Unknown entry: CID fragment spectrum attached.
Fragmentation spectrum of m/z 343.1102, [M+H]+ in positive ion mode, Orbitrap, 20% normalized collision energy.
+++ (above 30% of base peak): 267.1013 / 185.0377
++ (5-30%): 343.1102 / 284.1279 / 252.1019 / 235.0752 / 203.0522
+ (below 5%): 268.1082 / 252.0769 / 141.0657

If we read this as [M+H]+, the neutral should be 343.1102 - 1.0073 = 342.1029 Da.
With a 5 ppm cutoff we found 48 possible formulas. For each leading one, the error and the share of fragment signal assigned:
C11H21ClFN4O3P +1.6 ppm, 91%
C18H18N2O3S -2.6 ppm, 98%
C9H20FN6O3PS -2.9 ppm, 98%
C10H20ClFN6O2S -3.4 ppm, 98%
C11H23N2O6PS +4.3 ppm, 91%
Fragment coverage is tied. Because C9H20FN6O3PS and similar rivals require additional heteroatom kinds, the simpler C18H18N2O3S is chosen (-2.6 ppm; RDBE 11).
Given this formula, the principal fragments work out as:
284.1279 C17H18NO3+, loss of CHNS
267.1013 C17H15O3+, loss of CH4N2S
252.1019 C16H14NO2+, loss of C2H5NOS
235.0752 C16H11O2+, loss of C2H8N2OS
185.0377 C7H9N2O2S+, loss of C11H10O
These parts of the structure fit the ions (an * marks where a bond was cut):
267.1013 *C(C)=C(C(=O)OC)C(*)c1ccc(OC)c2ccccc12
185.0377 *C1NC(=S)NC(C)=C1C(=O)OC
The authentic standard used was methyl 4-(4-methoxy-1-naphthyl)-6-methyl-2-thioxo-1,2,3,4-tetrahydro-5-pyrimidinecarboxylate, C18H18N2O3S, SMILES C1(c2ccc(OC)c3ccccc23)NC(=S)NC(C)=C1C(=O)OC.
